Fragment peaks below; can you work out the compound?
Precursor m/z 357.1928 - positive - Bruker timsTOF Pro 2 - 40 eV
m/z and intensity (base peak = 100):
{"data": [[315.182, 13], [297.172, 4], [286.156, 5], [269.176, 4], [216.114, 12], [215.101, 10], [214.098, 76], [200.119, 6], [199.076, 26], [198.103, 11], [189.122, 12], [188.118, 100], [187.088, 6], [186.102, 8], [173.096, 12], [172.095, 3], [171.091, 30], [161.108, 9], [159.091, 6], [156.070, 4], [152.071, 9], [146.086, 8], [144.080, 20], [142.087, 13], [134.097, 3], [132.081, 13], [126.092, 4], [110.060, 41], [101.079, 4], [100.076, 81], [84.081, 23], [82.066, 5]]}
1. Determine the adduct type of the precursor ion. [M+H]+
2. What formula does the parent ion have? C19H25N4O3+
3. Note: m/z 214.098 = C12H12N3O+
4. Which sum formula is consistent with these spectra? C19H24N4O3
5. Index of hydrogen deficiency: 10
6. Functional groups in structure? amide, alcohol, benzene ring, piperidine, pyrazole
7. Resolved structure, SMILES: CC(=O)N1CCCC(O)(C(=O)Nc2cnn(-c3ccc(C)cc3C)c2)C1
